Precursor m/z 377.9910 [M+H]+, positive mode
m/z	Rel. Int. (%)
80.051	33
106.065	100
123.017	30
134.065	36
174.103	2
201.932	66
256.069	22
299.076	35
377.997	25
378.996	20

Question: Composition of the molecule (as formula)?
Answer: C15H12BrN3O2S
Question: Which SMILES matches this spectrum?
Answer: NC(=O)c1ccc(CNC(=O)c2cc3cc(Br)sc3[nH]2)cc1
Question: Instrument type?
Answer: Bruker timsTOF Pro 2
Question: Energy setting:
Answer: 20/40/60 eV combined
Question: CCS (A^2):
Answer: 186.7
